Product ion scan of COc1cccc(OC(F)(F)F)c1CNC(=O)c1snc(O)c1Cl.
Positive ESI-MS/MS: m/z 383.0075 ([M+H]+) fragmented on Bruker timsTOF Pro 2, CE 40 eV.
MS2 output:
```
205.0474 = 80 C9H8F3O2+
177.0526 = 15 C8H8F3O+
175.0373 = 4 C8H6F3O+
161.9415 = 57 C4HClNO2S+
139.0560 = 9
137.0512 = 16
111.0608 = 21
109.0452 = 100
91.0550 = 7
83.0298 = 6
```
CCS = 173.7
